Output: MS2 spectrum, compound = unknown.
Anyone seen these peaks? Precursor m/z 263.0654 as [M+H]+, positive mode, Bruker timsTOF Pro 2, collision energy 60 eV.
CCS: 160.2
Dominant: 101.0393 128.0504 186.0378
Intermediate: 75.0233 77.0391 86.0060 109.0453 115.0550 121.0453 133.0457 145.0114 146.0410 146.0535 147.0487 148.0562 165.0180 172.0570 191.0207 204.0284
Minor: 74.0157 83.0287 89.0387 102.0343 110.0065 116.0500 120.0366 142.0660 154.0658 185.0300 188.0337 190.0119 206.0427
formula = C13H11FN2OS
smiles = CNC(=O)c1cnc(C=Cc2ccccc2F)s1
